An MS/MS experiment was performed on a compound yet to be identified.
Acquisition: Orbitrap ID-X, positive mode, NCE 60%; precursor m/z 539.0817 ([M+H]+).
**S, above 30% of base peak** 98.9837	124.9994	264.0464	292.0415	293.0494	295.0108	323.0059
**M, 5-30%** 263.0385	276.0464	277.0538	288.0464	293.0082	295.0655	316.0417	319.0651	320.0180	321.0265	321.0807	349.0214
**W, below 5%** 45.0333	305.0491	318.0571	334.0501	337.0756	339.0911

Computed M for [M+H]+: 539.0817 - 1.0073 = 538.0744
Elemental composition C21H23N4O7PS2 (-0.3 ppm, RDBE 13), picked from 388 formulas within 5 ppm.
Fragments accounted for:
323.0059 C15H7N4OS2+, loss of C6H17O6P
295.0108 C14H7N4S2+, loss of C7H17O7P
293.0494 C15H9N4OS+, loss of C6H15O6PS
124.9994 C2H6O4P+, loss of C19H18N4O3S2
98.9837 H4O4P+, loss of C21H20N4O3S2
Into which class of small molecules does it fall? Benzodiazines
We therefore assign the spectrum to CC(C)(C)S(=O)(=O)c1cc2c(Nc3ccc4scnc4c3)ncnc2cc1OCCOP(=O)(O)O, a compound of formula C21H23N4O7PS2.
